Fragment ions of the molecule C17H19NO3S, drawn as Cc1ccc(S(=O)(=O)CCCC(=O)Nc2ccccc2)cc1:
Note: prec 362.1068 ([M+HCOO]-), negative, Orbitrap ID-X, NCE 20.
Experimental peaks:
44.998 14
155.016 100
316.100 25 C17H18NO3S-
